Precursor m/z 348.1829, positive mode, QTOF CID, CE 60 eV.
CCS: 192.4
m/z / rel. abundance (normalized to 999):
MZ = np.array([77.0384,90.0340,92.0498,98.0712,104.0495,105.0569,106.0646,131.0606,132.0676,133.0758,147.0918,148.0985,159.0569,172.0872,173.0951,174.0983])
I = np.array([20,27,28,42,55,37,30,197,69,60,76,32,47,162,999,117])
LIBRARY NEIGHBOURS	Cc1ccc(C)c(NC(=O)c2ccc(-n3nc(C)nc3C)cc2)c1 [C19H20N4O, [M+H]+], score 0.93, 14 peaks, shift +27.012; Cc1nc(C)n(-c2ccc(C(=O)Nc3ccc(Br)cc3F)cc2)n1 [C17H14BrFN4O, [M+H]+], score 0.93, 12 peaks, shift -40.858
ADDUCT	[M+H]+
NEUTRAL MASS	347.1746
CANDIDATE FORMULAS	C20H21N5O (+2.9 ppm), C20H29NS2 (+4.3 ppm), C16H27ClFN3O2 (-5.6 ppm), C18H31Cl2NO (-7.6 ppm); 38 CHNOPSFCl formulas within 10 ppm
FORMULA	C20H21N5O
PRECURSOR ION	C20H22N5O+
FRAGMENTS	172.0872 C10H10N3+; 147.0918 C9H11N2+; 133.0758 C8H9N2+; 131.0606 C8H7N2+; 104.0495 C7H6N+
DIAGNOSTIC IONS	77.0384 = phenyl
SMILES	Cc1nc(C)n(-c2ccc(C(=O)N3CCN(C)c4ccccc43)cc2)n1
